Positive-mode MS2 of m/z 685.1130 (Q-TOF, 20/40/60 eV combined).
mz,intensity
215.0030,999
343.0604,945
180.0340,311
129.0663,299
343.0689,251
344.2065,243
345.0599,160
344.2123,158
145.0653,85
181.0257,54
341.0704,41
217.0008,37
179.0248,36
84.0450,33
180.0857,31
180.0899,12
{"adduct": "[2M+H]+", "formula": "C15H16Cl2N2O3", "smiles": "O=C1CCC(C(=O)NC2CCCOc3c2ccc(Cl)c3Cl)N1"}
